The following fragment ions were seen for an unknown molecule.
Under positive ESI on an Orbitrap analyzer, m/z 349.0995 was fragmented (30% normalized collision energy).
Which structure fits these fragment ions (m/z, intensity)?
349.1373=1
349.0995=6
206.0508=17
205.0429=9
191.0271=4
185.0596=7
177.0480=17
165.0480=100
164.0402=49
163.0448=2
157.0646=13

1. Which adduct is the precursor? [M+H]+
2. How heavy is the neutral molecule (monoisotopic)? 348.0932
3. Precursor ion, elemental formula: C20H17N2O2S+
4. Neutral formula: C20H16N2O2S
5. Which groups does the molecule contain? amide; benzene ring; thiazole
6. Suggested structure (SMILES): Cc1ccc2nc(NC(=O)COc3cccc4ccccc34)sc2c1
